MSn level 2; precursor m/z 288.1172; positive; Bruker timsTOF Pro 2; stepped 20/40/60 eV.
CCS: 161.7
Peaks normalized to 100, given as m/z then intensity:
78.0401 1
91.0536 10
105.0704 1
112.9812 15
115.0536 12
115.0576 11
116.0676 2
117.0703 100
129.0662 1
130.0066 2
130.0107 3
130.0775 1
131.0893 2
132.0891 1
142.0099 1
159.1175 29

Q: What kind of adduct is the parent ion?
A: [M+H]+
Q: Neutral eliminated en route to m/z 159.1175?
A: C3H3N3OS
Q: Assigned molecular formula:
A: C15H17N3OS
Q: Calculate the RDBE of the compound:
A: 9
Q: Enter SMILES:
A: CC1CCCc2ccccc2C1NC(=O)c1cnsn1
